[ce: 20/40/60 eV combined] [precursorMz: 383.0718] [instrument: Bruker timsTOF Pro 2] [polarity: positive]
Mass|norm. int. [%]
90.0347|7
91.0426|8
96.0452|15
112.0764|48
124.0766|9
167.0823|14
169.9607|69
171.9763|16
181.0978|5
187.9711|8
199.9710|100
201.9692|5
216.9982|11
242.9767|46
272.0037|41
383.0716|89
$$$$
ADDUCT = [M+H]+
FORMULA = C15H19BrN4O3
SMILES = CCc1noc(C)c1CNC(=O)NCc1cc(Br)cnc1OC
